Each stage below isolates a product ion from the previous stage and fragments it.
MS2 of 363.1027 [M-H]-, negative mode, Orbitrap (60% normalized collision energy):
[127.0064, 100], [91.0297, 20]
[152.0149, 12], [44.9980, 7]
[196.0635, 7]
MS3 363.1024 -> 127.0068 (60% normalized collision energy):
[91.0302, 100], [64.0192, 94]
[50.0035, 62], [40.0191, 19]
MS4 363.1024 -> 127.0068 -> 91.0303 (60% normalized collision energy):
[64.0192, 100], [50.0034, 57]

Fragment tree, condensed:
C17H17ClFN4O2- -(C12H13FN2O2)-> C5H4ClN2- -(ClH)-> C5H3N2-
Composition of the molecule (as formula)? C17H18ClFN4O2
Can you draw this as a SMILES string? COc1ccc(NC(=O)N2CCN(c3ccncc3Cl)CC2)cc1F
